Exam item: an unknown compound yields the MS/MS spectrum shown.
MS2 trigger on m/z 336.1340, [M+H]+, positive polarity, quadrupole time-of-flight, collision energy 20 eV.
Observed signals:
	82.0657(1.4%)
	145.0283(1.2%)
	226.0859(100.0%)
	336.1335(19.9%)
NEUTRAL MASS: 335.1261
PRECURSOR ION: C14H19ClN7O+
FRAGMENTS: 226.0859 C9H13ClN5+
FORMULA: C14H18ClN7O
RDBE: 9
GROUPS: tertiary amine, piperazine, pyrimidine, aryl chloride
SMILES: CN1CCN(c2ncnc(N)c2Cl)CC1c1nc(C2CC2)no1
NAME: 5-chloro-6-[3-(3-cyclopropyl-1,2,4-oxadiazol-5-yl)-4-methylpiperazin-1-yl]pyrimidin-4-amine
